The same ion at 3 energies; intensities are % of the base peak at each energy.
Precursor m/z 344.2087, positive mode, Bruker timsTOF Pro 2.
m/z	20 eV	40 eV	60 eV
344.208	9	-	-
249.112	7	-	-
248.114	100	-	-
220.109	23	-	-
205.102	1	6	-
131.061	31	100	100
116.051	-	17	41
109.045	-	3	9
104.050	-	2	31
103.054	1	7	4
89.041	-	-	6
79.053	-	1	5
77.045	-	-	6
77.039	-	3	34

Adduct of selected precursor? [M+H]+. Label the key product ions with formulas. 248.114 C11H14N5O2+, 116.051 C8H6N+, 104.050 C7H6N+, 77.039 C6H5+. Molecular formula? C18H25N5O2. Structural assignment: CC(OC1CCCCCC1)C(=O)NCc1ccc(-c2nnn[nH]2)cc1.
